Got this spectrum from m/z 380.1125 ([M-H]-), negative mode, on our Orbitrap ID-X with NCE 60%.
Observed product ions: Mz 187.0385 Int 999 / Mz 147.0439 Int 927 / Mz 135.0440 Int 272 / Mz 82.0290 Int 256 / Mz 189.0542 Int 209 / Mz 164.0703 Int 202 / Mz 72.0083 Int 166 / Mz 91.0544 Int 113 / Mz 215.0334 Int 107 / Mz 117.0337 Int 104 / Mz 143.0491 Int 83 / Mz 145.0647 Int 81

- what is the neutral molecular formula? C21H19NO6
- Annotated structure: Cc1c(CC(=O)NC(Cc2ccccc2)C(=O)O)c(=O)oc2cc(O)ccc12
- What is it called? EiM07-28439
